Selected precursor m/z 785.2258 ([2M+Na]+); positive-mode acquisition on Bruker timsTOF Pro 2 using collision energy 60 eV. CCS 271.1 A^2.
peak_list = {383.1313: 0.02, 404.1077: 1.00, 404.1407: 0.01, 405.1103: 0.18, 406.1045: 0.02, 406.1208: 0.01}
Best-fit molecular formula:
C17H23N3O3S2
Ion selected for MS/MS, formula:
C34H46N6NaO6S4+
